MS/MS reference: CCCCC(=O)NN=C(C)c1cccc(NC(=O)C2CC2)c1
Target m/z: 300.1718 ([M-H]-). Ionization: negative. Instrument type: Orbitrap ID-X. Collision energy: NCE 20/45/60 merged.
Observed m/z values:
|m/z (Th)|INTENSITY|
|:---|:---|
|300.171|100|
|185.071|42|
|201.102|21|
|216.113|9|
|148.087|8|
|117.045|7|
|133.076|6|
|41.998|3|
